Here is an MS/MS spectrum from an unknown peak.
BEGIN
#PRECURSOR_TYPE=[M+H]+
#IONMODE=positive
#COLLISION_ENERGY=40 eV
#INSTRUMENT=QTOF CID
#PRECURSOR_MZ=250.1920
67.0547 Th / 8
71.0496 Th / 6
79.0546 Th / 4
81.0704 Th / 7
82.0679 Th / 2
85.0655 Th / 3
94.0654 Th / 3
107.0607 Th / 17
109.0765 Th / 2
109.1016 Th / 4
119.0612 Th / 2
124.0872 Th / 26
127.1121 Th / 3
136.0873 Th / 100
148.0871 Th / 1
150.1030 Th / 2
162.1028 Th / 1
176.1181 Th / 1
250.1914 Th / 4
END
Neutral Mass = 249.1841
Precursor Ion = C14H24N3O+
Fragments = 136.0873 C7H10N3+, 124.0872 C6H10N3+, 109.1016 C8H13+, 107.0607 C6H7N2+, 81.0704 C6H9+, 79.0546 C6H7+, 71.0496 C4H7O+, 67.0547 C5H7+
Formula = C14H23N3O
Rdbe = 5
Groups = aniline nitrogen, pyrimidine
Smiles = Cc1cc(C)nc(NCCCC2CCCCO2)n1
